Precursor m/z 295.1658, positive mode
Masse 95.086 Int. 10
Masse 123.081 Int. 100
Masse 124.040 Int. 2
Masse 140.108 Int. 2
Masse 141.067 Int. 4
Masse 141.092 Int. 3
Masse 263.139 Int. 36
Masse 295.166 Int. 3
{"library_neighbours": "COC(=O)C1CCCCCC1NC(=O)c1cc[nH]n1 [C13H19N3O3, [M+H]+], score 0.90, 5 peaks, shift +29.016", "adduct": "[M+H]+", "neutral_mass": "294.1580", "candidate_formulas": "C15H28ClFS (+0.3 ppm), C15H22N2O4 (+1.9 ppm), C13H24F2N2OS (+2.7 ppm), C18H21F3 (-3.4 ppm); 21 CHNOPSFCl formulas within 10 ppm", "formula": "C15H22N2O4", "fragments": "263.139 C14H19N2O3+; 141.092 C8H13O2+; 141.067 C6H9N2O2+; 123.081 C8H11O+; 95.086 C7H11+", "groups": "ester, amide, methoxy", "smiles": "COC(=O)C1CCCCCC1NC(=O)Cc1cc(C)on1", "instrument": "Bruker timsTOF Pro 2", "collision_energy": "20 eV", "ccs": "167.0"}
